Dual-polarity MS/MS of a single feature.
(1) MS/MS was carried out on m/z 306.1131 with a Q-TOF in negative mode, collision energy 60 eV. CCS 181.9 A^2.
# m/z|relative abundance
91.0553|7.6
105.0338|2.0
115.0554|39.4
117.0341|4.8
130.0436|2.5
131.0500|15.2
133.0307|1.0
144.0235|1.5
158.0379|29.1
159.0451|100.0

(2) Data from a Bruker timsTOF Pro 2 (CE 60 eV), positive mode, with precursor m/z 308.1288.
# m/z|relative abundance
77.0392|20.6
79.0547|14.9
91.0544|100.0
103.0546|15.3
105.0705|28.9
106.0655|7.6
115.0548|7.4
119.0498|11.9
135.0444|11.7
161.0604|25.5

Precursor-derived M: 307.1204 from 306.1131 as [M-H]-; 307.1215 from 308.1288 as [M+H]+.
{"formula": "C19H17NO3", "fragments": "from the [M+H]+ precursor, 161.0604 C10H9O2+; 105.0705 C8H9+; 103.0546 C8H7+; 91.0544 C7H7+; 77.0392 C6H5+", "smiles": "CCc1ccc(NC(=O)c2cc(=O)c3cc(C)ccc3o2)cc1"}
